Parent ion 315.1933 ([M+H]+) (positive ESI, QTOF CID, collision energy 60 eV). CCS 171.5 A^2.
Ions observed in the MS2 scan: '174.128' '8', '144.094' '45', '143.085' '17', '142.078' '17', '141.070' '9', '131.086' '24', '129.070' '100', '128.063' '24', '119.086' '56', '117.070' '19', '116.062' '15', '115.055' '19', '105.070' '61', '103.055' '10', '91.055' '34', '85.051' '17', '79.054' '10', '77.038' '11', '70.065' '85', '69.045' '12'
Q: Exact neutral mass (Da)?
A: 314.1855
Q: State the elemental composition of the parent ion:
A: C16H23N6O+
Q: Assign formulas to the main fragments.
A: 129.070 C10H9+, 105.070 C8H9+, 70.065 C4H8N+
Q: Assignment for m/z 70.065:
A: C4H8N+
Q: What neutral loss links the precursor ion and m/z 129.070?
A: C6H14N6O
Q: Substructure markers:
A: 91.055 = benzyl/tropylium, 70.065 = pyrrolinium (proline/pyrrolidine immonium)
Q: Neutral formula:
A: C16H22N6O
Q: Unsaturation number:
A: 9
Q: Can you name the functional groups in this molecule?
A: urea, benzene ring, pyrrolidine
Q: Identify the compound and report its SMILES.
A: Cc1cccc(C)c1C1CCCN1C(=O)NCc1nnn(C)n1
